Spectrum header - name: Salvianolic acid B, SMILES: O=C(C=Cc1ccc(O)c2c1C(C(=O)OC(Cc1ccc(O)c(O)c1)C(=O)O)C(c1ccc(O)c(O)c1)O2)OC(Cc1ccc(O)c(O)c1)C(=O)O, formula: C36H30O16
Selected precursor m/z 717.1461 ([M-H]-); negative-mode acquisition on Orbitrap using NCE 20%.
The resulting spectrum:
strong (>30%): 321.0396 519.0928
medium (5-30%): 295.0602 339.0504
weak (<5%): 197.0451
